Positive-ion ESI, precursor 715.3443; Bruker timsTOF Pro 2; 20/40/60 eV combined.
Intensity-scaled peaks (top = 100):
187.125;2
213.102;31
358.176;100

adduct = [2M+H]+
formula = C19H23N3O4
rdbe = 10
smiles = Cc1ccc(C)c(-n2ncc(C(=O)N3CCOC(CC(=O)O)C3)c2C)c1
